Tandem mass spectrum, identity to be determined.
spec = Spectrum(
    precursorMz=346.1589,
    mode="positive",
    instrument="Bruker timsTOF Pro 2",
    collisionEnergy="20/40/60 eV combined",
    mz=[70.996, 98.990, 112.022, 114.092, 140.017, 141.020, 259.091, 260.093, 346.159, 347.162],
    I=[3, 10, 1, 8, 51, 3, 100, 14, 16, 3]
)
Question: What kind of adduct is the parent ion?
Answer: [M+H]+
Question: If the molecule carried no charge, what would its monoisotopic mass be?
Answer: 345.1511
Question: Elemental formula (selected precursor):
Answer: C18H24N3O2S+
Question: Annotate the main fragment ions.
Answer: 259.091 C14H15N2OS+; 140.017 C6H6NOS+; 114.092 C6H12NO+
Question: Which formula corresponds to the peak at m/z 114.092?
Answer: C6H12NO+
Question: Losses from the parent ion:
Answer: C4H9NO (morpholine) to 259.091
Question: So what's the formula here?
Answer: C18H23N3O2S
Question: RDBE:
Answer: 9
Question: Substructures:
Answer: amide, tertiary amine, benzene ring, morpholine, thiazole
Question: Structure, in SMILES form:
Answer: Cc1nc(C(=O)N(CCN2CCOCC2)c2ccccc2)c(C)s1
